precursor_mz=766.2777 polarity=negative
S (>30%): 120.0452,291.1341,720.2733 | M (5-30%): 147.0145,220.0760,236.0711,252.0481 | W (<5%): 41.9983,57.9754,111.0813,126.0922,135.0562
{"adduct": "[M+HCOO]-", "formula": "C41H43N3O7S", "neutral_losses": "CH2O2 (formic acid from the adduct) to 720.2733", "diagnostic_ions": "41.9983 = cyanate", "class": "Organoheterocyclic compounds > Azoles > Oxazoles", "smiles": "O=C(CCCCCCC(=O)Nc1ccc(C2OC(CSc3nc(-c4ccccc4)c(-c4ccccc4)o3)CC(c3ccc(CO)cc3)O2)cc1)NO", "name": "Tubacin", "instrument": "Orbitrap ID-X, MSn scans merged into one pseudo-MS2", "collision_energy": "stepped or merged NCE 15/20/40/60"}
